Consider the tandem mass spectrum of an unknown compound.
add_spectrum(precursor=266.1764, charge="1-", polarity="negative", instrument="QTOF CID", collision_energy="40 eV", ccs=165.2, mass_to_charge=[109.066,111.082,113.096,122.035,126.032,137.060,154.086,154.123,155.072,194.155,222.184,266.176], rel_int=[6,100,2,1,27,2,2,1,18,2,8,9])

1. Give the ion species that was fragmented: [M-H]-
2. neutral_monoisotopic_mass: 267.1834
3. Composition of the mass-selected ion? C15H24NO3-
4. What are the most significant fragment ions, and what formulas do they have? 222.184 C14H24NO-; 155.072 C8H11O3-; 126.032 C6H6O3-; 111.082 C7H11O-; 109.066 C7H9O-
5. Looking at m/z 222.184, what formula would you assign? C14H24NO-
6. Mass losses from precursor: CO2 (carbon dioxide) to 222.184
7. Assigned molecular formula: C15H25NO3
8. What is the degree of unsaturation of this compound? 4
9. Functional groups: carboxylic acid, amide, pyrrolidine
10. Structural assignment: CCC(CC)(CC(=O)N1CCC2CCCC21)C(=O)O
